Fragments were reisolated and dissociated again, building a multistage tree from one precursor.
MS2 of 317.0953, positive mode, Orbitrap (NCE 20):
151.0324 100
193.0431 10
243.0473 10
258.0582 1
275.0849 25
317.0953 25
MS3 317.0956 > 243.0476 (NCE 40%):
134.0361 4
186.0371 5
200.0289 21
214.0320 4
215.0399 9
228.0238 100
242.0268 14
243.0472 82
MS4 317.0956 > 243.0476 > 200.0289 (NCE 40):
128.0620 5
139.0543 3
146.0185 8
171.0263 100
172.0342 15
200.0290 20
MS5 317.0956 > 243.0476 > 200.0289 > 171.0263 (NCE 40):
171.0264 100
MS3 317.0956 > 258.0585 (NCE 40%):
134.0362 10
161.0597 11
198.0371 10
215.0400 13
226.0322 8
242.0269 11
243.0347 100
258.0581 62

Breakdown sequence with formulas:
C16H17N2O3S+ -(C2H6N2O)-> C14H11O2S+ -(C2H3O)-> C12H8OS+ -(CHO)-> C11H7S+
C16H17N2O3S+ -(C2H5NO)-> C14H12NO2S+
Question: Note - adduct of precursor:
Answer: [M+H]+
Question: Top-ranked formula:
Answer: C16H16N2O3S
Question: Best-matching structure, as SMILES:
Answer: COc1ccc(C2CC(c3ccsc3)=NN2C(C)=O)cc1O
